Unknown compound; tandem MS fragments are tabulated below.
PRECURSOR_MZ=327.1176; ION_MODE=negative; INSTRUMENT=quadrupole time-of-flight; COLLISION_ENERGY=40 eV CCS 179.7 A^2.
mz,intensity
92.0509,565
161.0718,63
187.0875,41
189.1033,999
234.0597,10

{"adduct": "[M-H]-", "formula": "C18H20N2O2S", "smiles": "O=C(Nc1ccccc1)C1CCCN1C(=O)CCc1cccs1"}
